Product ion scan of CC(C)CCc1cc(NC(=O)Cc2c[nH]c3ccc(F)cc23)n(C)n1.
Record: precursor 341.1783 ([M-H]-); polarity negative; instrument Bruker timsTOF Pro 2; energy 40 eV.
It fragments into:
30-100%: 166.1348 146.0410 148.0569 151.1111. 5-30%: 341.1770 126.0352 164.1194. 0-5%: 174.0362 175.0433 134.0417.
